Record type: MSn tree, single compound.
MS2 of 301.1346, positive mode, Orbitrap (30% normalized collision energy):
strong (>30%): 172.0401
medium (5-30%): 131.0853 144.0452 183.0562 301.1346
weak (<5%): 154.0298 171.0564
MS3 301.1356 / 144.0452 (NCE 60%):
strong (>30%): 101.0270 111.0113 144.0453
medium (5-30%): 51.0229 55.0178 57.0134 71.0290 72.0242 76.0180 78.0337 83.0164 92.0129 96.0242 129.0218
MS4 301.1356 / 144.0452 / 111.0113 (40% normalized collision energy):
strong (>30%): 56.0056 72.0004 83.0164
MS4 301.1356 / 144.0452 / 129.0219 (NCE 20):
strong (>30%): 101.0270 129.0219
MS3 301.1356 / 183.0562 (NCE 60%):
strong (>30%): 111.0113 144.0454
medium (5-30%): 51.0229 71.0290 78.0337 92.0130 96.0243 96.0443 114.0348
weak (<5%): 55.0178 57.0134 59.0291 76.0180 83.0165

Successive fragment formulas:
C17H18FN2O2+, minus C9H10 gives C8H8FN2O2+
Question: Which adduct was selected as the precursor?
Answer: [M+H]+
Question: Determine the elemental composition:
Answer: C17H17FN2O2
Question: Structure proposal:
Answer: COc1cnc(C(=O)N2CCC(c3ccccc3)C2)c(F)c1
